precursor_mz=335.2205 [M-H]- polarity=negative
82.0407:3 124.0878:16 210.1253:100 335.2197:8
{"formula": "C16H28N6O2", "fragments": "210.1253 C10H16N3O2-, 124.0878 C6H10N3-, 82.0407 C3H4N3-", "groups": "amide; tertiary amine; urea; piperidine; pyrazole", "smiles": "CC(C)n1nccc1NC(=O)NCCCN1CCC(C(N)=O)CC1", "instrument": "Bruker timsTOF Pro 2", "collision_energy": "20 eV", "ccs": "179.8"}
